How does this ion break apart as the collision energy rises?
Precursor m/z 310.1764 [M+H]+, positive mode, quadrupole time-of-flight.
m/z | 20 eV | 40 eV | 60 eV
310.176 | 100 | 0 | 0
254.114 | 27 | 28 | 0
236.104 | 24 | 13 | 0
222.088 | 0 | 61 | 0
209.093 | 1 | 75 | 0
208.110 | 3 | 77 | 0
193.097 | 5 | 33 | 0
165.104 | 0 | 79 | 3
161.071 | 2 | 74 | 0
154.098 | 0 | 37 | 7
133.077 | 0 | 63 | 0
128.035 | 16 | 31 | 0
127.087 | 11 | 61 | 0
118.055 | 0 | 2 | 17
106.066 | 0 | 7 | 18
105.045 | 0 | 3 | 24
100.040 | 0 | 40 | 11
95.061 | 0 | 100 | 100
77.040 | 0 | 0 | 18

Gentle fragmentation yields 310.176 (C15H24N3O4+) as the main ion, while stronger fragmentation makes 95.061 (C5H7N2+) the main ion.
Q: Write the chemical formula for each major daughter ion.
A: 254.114 C11H16N3O4+, 236.104 C11H14N3O3+, 222.088 C10H12N3O3+, 209.093 C10H13N2O3+, 208.110 C10H14N3O2+, 193.097 C10H13N2O2+, 165.104 C9H13N2O+, 161.071 C9H9N2O+
Q: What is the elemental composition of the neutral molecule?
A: C15H23N3O4
Q: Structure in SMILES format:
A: COCCn1cc(C2C(C(=O)O)CC(=O)N2C(C)(C)C)cn1
